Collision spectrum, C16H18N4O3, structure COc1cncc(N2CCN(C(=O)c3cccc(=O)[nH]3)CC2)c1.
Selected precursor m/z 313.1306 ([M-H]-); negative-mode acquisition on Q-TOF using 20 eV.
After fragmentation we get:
	m=94.0304 h=13 "C5H4NO-"
	m=159.0561 h=4 "C9H7N2O-"
	m=163.0514 h=41 "C8H7N2O2-"
	m=171.0559 h=3 "C10H7N2O-"
	m=177.0676 h=24 "C9H9N2O2-"
	m=201.0679 h=14 "C11H9N2O2-"
	m=244.0729 h=5
	m=313.1315 h=100 "C16H17N4O3-"
